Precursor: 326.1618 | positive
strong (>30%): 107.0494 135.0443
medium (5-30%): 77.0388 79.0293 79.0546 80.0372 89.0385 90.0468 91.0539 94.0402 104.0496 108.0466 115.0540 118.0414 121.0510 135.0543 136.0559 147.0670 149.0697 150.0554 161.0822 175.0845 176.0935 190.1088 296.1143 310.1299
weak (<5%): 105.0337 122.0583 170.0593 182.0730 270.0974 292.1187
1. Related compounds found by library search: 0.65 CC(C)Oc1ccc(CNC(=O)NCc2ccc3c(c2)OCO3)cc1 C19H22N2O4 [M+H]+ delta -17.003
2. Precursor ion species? [M+H]+
3. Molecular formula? C17H19N5O2
4. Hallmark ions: 91.0539 = benzyl/tropylium; 77.0388 = phenyl
5. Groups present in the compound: carboxylic acid; benzene ring
6. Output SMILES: CC(C)(C)c1nnc2ccc(NCc3ccc(C(=O)O)cc3)nn12
7. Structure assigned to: 4-[({3-tert-butyl-[1,2,4]triazolo[4,3-b]pyridazin-6-yl}amino)methyl]benzoic acid
8. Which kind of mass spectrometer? Bruker timsTOF Pro 2
9. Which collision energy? 60 eV
10. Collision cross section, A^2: 181.2
